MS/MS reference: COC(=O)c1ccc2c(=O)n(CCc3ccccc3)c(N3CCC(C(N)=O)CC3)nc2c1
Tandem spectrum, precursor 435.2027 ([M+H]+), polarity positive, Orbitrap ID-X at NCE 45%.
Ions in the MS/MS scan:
- high (> 30 %): 105.0694 [C8H9+], 286.1186 [C15H16N3O3+]
- mid (5–30 %): 163.0385, 201.0893 [C11H11N3O+], 232.0714 [C11H10N3O3+], 314.1134 [C16H16N3O4+], 331.1397 [C16H19N4O4+], 364.1284
